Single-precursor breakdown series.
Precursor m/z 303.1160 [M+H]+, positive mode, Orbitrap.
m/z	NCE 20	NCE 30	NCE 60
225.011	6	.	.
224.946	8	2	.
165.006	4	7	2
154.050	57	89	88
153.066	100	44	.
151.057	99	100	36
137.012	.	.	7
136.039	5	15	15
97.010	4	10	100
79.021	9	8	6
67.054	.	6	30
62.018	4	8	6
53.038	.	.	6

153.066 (C7H9N2O2+) dominates at low energy and 97.010 (C5H5S+) at high energy.
Fragments: 153.066 C7H9N2O2+; 151.057 C9H11S+; 136.039 C7H6NO2+; 97.010 C5H5S+; 67.054 C5H7+
Formula: C16H18N2O2S
Smiles: Cn1cccc(C(=O)NC2(c3cccs3)CCCC2)c1=O
